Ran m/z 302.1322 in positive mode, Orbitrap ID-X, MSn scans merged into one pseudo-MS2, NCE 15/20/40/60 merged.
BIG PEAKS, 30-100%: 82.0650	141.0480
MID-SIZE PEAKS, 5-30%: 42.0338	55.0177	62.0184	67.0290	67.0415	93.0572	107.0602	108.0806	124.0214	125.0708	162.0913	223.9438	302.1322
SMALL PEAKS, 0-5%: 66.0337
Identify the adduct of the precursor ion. [M+H]+. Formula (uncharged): C16H19N3OS. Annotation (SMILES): Cc1cccc(NC(=O)CCSc2nc(C)cc(C)n2)c1.
